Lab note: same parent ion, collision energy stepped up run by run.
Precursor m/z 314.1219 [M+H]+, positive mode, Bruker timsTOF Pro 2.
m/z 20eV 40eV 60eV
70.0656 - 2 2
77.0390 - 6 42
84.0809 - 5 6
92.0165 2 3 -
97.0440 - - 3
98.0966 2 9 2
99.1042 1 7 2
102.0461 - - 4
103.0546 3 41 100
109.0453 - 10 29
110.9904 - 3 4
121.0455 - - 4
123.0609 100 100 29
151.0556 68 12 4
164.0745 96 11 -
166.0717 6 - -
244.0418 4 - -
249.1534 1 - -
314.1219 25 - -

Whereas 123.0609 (C8H8F+) is the most intense fragment under gentle conditions, 103.0546 (C8H7+) prevails under harsh ones.
1. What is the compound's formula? C15H20FNO3S
2. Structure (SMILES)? c1c(F)cccc1CCC(=O)N1CCS(=O)(=O)C(C)(C)C1
